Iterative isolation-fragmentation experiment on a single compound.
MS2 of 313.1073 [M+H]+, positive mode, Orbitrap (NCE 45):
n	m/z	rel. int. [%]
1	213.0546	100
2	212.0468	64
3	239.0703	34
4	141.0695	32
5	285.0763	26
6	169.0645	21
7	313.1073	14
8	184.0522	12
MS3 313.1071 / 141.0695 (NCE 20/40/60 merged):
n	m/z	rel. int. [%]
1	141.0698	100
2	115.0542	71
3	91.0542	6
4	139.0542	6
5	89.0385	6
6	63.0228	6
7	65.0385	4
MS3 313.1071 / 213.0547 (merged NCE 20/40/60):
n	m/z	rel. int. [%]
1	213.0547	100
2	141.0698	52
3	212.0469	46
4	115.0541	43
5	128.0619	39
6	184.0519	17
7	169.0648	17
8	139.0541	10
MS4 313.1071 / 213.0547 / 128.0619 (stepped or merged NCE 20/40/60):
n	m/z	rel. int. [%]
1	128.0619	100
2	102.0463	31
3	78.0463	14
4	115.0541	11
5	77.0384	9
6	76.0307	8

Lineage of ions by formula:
C18H17O5+, minus C5H8O2 gives C13H9O3+
Candidate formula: C18H16O5. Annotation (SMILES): CCOC(=O)C(C)Oc1ccc2c(c1)oc(=O)c1ccccc12. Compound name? ethyl 2-(6-oxobenzo[c]chromen-3-yl)oxypropanoate.
